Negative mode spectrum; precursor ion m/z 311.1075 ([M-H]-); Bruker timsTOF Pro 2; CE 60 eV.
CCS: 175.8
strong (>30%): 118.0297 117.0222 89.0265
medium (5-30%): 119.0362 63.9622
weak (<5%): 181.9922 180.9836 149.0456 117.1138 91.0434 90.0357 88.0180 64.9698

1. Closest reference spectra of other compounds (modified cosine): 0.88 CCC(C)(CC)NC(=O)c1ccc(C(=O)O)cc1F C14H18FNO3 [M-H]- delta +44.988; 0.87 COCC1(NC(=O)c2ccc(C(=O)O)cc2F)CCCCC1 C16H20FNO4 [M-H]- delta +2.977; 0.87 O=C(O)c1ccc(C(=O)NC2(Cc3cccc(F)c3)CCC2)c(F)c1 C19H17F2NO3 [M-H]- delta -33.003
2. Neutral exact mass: 312.1144
3. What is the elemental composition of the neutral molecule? C14H20N2O4S
4. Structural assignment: COC(=O)Nc1ccc(S(=O)(=O)N2CCC(C)CC2)cc1
